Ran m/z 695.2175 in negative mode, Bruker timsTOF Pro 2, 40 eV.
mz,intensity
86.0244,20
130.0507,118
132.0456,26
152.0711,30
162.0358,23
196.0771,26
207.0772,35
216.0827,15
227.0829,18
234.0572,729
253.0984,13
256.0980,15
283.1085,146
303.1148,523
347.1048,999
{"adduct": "[2M-H]-", "formula": "C17H17FN2O5", "smiles": "O=C(O)C1COCCN1C(=O)CCc1ncc(-c2ccccc2F)o1"}
